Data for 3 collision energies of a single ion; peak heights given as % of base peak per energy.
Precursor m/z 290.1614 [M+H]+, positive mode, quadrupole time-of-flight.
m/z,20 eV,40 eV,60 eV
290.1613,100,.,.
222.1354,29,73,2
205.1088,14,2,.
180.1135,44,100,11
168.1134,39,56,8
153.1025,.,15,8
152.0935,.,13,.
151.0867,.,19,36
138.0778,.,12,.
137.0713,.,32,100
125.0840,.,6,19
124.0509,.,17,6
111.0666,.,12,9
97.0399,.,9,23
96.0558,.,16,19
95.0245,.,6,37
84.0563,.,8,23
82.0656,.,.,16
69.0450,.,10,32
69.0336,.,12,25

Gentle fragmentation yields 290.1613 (C14H20N5O2+) as the main ion, while stronger fragmentation makes 137.0713 (C7H9N2O+) the main ion.
Question: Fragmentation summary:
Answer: 222.1354 C10H16N5O+; 180.1135 C9H14N3O+; 168.1134 C8H14N3O+; 151.0867 C8H11N2O+; 137.0713 C7H9N2O+; 124.0509 C5H6N3O+; 97.0399 C4H5N2O+; 96.0558 C4H6N3+
Question: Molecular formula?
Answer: C14H19N5O2
Question: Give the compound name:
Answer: N-{1-[(5-cyclopropyl-1,2,4-oxadiazol-3-yl)methyl]-1H-pyrazol-4-yl}-2,2-dimethylpropanamide
Question: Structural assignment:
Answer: CC(C)(C)C(=O)Nc1cnn(Cc2noc(C3CC3)n2)c1
